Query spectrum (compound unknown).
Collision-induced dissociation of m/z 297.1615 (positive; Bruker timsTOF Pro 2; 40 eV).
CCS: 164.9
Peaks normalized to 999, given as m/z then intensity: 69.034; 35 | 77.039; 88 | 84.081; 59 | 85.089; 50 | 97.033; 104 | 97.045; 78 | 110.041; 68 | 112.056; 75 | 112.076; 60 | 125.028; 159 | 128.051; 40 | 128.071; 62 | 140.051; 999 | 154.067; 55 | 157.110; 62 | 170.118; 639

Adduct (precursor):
[M+H]+
So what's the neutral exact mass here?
296.1536
Looking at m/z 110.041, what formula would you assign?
C6H5FN+
What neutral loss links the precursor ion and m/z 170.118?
C6H6FNO
Molecular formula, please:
C15H21FN2O3
Equivalents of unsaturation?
6
Substructure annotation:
methoxy, tertiary amine, pyridine, morpholine, aryl fluoride
Substance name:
rac-2-{[(4aR,7aS)-2,2-dimethyl-hexahydro-2H-furo[3,4-b][1,4]oxazin-4-yl]methyl}-3-fluoro-6-methoxypyridine
2D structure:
COc1ccc(F)c(CN2CC(C)(C)OC3COCC32)n1
